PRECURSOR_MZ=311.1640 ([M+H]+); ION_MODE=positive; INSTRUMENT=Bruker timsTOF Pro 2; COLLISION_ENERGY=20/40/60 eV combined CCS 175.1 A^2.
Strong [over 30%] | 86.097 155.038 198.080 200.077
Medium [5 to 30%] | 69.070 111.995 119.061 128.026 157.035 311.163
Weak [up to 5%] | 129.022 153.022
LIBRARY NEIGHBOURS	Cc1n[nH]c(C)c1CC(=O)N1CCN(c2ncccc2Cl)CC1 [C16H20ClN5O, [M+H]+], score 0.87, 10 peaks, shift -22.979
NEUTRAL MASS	310.1560
FORMULA	C15H23ClN4O
PRECURSOR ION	C15H24ClN4O+
DIAGNOSTIC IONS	86.097 = leucine/isoleucine immonium
NAME	(2S,3S)-2-amino-1-[4-(3-chloropyridin-2-yl)piperazin-1-yl]-3-methylpentan-1-one
SMILES	CCC(C)C(N)C(=O)N1CCN(c2ncccc2Cl)CC1
